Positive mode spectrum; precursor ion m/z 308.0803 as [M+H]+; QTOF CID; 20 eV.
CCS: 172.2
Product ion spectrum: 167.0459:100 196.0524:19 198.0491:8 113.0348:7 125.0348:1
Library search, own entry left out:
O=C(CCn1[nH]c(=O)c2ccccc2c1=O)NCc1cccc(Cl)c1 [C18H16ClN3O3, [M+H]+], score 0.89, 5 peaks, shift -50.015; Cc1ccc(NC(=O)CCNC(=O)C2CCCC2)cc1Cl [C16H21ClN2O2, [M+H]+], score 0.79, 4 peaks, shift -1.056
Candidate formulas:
C14H14ClN3O3 (+2.1 ppm), C12H10FN5O4 (+4.4 ppm), C12H18FNO3S2 (+5.9 ppm), C11H18ClN3O3S (-8.8 ppm); 61 CHNOPSFCl formulas within 10 ppm
Which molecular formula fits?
C14H14ClN3O3
Which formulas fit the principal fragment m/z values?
196.0524 C10H11ClNO+, 167.0459 C7H7N2O3+, 113.0348 C4H5N2O2+
Unsaturation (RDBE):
9
Anyone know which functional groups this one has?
amide; benzene ring; aryl chloride
Identify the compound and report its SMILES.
N(C(=O)CCn1[nH]c(=O)ccc1=O)c1ccc(C)c(Cl)c1
